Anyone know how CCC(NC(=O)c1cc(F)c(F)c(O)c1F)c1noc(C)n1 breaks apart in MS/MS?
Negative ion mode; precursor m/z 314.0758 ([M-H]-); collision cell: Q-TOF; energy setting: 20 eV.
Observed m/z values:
strong (>30%): 230.043 314.076
medium (5-30%): 83.025 147.007
CCS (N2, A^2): 173.3
